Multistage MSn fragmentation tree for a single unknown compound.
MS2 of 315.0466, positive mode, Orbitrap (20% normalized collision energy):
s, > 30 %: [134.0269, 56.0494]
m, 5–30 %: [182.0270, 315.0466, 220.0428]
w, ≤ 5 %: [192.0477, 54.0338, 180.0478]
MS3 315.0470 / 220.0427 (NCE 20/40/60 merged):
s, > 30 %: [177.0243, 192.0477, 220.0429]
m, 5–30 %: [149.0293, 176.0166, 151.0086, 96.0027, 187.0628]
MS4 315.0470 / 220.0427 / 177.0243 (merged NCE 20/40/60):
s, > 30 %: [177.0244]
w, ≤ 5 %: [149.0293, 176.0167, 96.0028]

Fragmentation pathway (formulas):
C12H15N2O4S2+, minus CH5NO2S gives C11H10NO2S+, minus C2H3O gives C9H7NOS+
Adduct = [M+H]+
Formula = C12H14N2O4S2
Smiles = COc1cccc2sc(OC3CN(S(C)(=O)=O)C3)nc12
